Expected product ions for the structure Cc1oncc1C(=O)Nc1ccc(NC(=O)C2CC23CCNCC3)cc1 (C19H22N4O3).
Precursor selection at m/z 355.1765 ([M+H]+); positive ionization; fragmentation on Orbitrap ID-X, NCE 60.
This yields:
  42.0337 [13] "C2H4N+"
  44.0493 [16] "C2H6N+"
  55.0540 [21] "C4H7+"
  68.0492 [13] "C4H6N+"
  79.0538 [20] "C6H7+"
  81.0695 [87] "C6H9+"
  83.0851 [26] "C6H11+"
  91.0538 [62] "C7H7+"
  93.0694 [16] "C7H9+"
  96.0804 [8] "C6H10N+"
  107.0236 [12] "C5H3N2O+"
  107.0600 [100] "C6H7N2+"
  108.0677 [9] "C6H8N2+"
  109.0644 [85] "C7H9O+"
  109.0755 [25] "C6H9N2+"
  110.0960 [28] "C7H12N+"
  120.0803 [12] "C8H10N+"
  121.0757 [8] "C7H9N2+"
  138.0909 [35] "C8H12NO+"
  217.1335 [18] "C13H17N2O+"
